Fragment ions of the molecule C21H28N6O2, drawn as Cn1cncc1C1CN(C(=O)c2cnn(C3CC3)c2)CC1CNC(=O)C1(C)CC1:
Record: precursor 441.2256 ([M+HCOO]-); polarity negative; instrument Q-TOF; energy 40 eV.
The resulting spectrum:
+++ [>30%]: 98.0604 150.0671 244.1452 395.2181 | ++ [5-30%]: 107.0611 296.1524 | + [<5%]: 232.1460 284.1527
CCS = 219.2
